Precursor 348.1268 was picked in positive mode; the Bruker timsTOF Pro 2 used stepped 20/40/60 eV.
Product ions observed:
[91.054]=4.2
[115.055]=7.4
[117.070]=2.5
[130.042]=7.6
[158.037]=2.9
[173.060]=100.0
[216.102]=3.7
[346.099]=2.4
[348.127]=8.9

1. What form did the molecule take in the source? [M+H]+
2. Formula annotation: C18H21NO4S
3. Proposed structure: CCc1ccc2occ(C(=O)N3CCS(=O)(=O)CC3C3CC3)c2c1
4. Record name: 3-cyclopropyl-4-(5-ethyl-1-benzofuran-3-carbonyl)-1lambda6-thiomorpholine-1,1-dione
